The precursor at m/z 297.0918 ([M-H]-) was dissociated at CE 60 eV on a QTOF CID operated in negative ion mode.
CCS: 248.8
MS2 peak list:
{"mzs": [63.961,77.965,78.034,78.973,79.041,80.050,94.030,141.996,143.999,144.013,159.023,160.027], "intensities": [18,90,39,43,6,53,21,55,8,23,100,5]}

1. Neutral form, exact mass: 298.0987
2. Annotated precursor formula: C13H17N2O4S-
3. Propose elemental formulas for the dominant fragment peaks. 159.023 C5H7N2O2S-; 141.996 C5H4NO2S-; 77.965 NO2S-
4. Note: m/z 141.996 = C5H4NO2S-
5. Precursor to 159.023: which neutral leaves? C8H10O2
6. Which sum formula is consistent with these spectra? C13H18N2O4S
7. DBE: 6
8. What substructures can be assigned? carboxylic acid; sulfonamide
9. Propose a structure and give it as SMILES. Cn1cc(S(=O)(=O)NCC2CC=CCC2)cc1C(=O)O
10. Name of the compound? 4-{[(cyclohex-3-en-1-yl)methyl]sulfamoyl}-1-methyl-1H-pyrrole-2-carboxylic acid
